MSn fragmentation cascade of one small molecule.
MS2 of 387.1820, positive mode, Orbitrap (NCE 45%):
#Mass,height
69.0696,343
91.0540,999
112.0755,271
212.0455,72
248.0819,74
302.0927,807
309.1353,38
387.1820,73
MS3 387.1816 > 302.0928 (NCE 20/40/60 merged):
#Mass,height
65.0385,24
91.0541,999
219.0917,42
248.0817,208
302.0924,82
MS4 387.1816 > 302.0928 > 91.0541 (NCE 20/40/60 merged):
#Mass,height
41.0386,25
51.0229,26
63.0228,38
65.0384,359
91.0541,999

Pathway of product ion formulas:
C23H23N4O2+ -(C5H11N)-> C18H12N3O2+ -(C11H5N3O2)-> C7H7+
Adduct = [M+H]+
Formula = C23H22N4O2
Smiles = O=C(c1ccc2c(c1)n(Cc1ccccc1)c(=O)c1ccnn12)N1CCCCC1
Name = 5-BENZYL-7-(PIPERIDINE-1-CARBONYL)-4H,5H-PYRAZOLO[1,5-A]QUINOXALIN-4-ONE
